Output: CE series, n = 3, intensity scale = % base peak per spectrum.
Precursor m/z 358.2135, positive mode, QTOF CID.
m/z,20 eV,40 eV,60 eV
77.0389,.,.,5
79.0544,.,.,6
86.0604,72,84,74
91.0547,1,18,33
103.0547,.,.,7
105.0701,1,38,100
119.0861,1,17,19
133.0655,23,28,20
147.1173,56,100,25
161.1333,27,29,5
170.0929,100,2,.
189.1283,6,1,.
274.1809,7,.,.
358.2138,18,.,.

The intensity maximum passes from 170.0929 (C7H12N3O2+) at low energy to 105.0701 (C8H9+) at high energy.
ADDUCT	[M+H]+
FORMULA	C20H27N3O3
SMILES	Cc1noc(C2COCCN2C(=O)CCc2ccc(CC(C)C)cc2)n1
